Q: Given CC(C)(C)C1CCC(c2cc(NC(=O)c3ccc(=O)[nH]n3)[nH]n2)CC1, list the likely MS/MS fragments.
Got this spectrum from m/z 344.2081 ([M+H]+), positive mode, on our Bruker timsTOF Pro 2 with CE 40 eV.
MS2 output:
Product m/z;abundance;label
84.056;2;C3H6N3+
95.025;4;C4H3N2O+
97.040;5;C4H5N2O+
123.020;15;C5H3N2O2+
188.057;2;C8H6N5O+
206.069;3;C8H8N5O2+
222.198;57;C13H24N3+
248.177;20;C14H22N3O+
298.193;3;
326.199;100;C18H24N5O+
344.210;14;C18H26N5O2+
Ion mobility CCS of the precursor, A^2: 196.3
